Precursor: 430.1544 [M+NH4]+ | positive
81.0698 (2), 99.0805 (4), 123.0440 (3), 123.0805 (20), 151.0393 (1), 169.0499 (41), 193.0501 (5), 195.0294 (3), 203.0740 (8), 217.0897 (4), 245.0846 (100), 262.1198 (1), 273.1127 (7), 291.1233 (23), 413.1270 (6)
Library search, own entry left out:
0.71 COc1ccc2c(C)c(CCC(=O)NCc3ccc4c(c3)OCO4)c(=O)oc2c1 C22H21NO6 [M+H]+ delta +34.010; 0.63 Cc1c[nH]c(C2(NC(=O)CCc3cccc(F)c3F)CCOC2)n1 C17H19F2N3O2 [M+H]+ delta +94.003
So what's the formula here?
C19H24O8S
Label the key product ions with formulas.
413.1270 C19H25O8S+, 291.1233 C16H19O5+, 273.1127 C16H17O4+
Neutral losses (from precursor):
H3N (ammonia from the adduct) to 413.1270
Class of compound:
Phenylpropanoids and polyketides / Macrolides and analogues
Biosynthetic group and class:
Polyketides; Macrolides
Structure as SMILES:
CC1CCCC(SCC(O)C(=O)O)CC(=O)c2c(O)cc(O)cc2CC(=O)O1
Chemical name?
Sumalarin C
In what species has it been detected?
Penicillium sumatraense
MS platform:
Orbitrap ID-X
Energy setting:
NCE 20
